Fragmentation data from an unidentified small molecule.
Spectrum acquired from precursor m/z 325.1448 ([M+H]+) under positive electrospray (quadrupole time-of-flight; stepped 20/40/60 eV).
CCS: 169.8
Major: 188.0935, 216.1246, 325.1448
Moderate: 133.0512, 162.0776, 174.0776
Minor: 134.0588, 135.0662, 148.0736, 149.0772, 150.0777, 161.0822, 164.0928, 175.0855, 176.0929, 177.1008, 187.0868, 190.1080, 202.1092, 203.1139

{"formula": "C13H20N6O2S", "smiles": "CCS(=O)(=O)NC1CCCN(c2ncnc3c2cnn3C)C1"}
